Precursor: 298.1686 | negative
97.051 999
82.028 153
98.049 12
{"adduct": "[M-H]-", "formula": "C16H21N5O", "smiles": "n1cnc(NC(=O)NC(c2ccccc2)C2CCCC2)n1C", "instrument": "Bruker timsTOF Pro 2", "collision_energy": "40 eV", "ccs": "199.2"}
